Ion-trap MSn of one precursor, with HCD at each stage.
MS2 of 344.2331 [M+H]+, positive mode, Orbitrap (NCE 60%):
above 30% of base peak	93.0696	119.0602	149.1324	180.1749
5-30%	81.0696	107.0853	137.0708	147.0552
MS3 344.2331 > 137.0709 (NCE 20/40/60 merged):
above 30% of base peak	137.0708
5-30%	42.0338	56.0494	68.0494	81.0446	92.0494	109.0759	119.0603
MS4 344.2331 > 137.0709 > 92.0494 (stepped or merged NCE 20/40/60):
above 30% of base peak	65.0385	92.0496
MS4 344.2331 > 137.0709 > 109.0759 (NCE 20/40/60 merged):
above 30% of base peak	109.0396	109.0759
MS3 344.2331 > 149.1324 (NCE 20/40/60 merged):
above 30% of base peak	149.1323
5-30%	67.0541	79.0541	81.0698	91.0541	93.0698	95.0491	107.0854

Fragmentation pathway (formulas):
C20H30N3O2+ -(C13H21NO)-> C7H9N2O+ -(CH3NO)-> C6H6N+
C20H30N3O2+ -(C13H21NO)-> C7H9N2O+ -(CO)-> C6H9N2+
C20H30N3O2+ -(C9H13N3O2)-> C11H17+
- Proposed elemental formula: C20H29N3O2
- Candidate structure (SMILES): C(=O)(c1cn[nH]c1C1CCOC1)N(C)CC12CC3CC(CC(C3)C1)C2
